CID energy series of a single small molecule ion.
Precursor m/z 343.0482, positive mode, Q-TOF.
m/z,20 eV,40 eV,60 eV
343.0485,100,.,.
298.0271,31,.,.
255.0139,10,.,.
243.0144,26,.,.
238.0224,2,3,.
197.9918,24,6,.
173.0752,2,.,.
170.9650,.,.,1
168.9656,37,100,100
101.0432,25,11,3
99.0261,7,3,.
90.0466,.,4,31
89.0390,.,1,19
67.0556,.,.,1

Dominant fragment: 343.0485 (C14H20BrN2OS+) at low energy, 168.9656 (C7H6Br+) at high energy.
{"adduct": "[M+H]+", "fragments": "298.0271 C13H17BrNS+; 243.0144 C9H12BrN2O+; 197.9918 C8H9BrN+; 168.9656 C7H6Br+; 101.0432 C5H9S+; 90.0466 C7H6+; 89.0390 C7H5+", "formula": "C14H19BrN2OS", "smiles": "NC(=O)CN(Cc1cccc(Br)c1)C1CCSCC1", "name": "2-{[(3-bromophenyl)methyl](thian-4-yl)amino}acetamide"}
